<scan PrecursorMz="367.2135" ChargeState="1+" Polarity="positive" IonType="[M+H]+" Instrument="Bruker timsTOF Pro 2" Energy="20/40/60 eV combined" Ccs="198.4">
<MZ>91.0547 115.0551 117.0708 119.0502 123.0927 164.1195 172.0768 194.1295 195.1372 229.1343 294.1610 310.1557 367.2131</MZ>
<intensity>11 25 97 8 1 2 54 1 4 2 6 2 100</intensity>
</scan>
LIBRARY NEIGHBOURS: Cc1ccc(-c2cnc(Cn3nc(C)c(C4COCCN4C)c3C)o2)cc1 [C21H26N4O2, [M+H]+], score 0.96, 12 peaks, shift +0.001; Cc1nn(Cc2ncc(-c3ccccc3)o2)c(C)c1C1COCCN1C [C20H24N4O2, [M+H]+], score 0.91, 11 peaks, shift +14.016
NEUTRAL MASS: 366.2056
FORMULA: C21H26N4O2
PRECURSOR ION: C21H27N4O2+
RDBE: 11
SMILES: O1CCN(C)C(c2c(C)nn(Cc3ncc(-c4ccccc4C)o3)c2C)C1
